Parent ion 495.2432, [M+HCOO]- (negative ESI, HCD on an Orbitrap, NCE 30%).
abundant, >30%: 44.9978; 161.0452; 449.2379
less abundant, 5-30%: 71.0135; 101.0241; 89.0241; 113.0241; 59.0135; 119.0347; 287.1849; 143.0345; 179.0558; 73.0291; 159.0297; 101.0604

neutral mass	450.2465
precursor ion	C22H39O12-
fragments	449.2379 C21H37O10-, 161.0452 C6H9O5-, 101.0241 C4H5O3-, 71.0135 C3H3O2-, 44.9978 CHO2-
neutral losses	CH2O2 (formic acid from the adduct) to 449.2379
diagnostic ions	113.0241 = hexuronic-acid or hexose ring fragment, 59.0135 = acetate or sugar cross-ring ion
formula	C21H38O10
rdbe	3
class	Prenol lipids / Terpene glycosides
np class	Terpenoids; Sesquiterpenoids; Guaiane sesquiterpenoids
groups	alcohol; glycoside
smiles	CC(C)(OC1OC(CO)C(O)C(O)C1O)C1CCC(O)(CO)C2CC(O)C(C)(O)C2C1
name	Atractyloside B
main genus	Atractylodes
